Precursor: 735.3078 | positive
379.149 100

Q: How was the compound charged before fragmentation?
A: [2M+Na]+
Q: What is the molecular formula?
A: C17H20N6O3
Q: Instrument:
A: Bruker timsTOF Pro 2
Q: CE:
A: 20/40/60 eV combined
Q: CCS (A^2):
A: 272.0
